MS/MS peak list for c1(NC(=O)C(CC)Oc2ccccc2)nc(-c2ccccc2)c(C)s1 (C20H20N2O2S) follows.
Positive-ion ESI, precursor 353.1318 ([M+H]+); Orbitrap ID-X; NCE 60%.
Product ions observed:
217.043 100 C11H9N2OS+
231.095 50 C13H15N2S+
191.064 31 C10H11N2S+
149.042 26
107.049 23 C7H7O+
190.056 23 C10H10N2S+
134.018 8
135.080 7 C9H11O+
95.049 7 C6H7O+
147.026 6
115.054 6 C9H7+
245.075 6 C13H13N2OS+
105.069 6 C8H9+
156.985 5
157.076 4
116.062 4 C9H8+
148.034 4
189.048 4 C10H9N2S+
130.065 3 C9H8N+
79.054 2 C6H7+
